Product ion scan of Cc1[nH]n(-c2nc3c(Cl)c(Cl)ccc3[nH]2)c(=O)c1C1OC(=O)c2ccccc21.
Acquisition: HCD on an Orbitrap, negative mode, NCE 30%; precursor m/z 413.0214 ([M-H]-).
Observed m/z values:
intense (>30%): 211.9783, 369.0299 [C18H11Cl2N4O-], 413.0197 [C19H11Cl2N4O3-] | moderate (5-30%): 170.0608 [C11H8NO-], 198.9705, 199.9783, 225.9575, 314.0244, 326.0244, 342.0191, 368.0220 [C18H10Cl2N4O-] | faint (<5%): 41.0027 [C2HO-], 184.9675 [C7H3Cl2N2-], 238.9644, 238.9891 [C9H5Cl2N4-], 239.9726, 328.0034
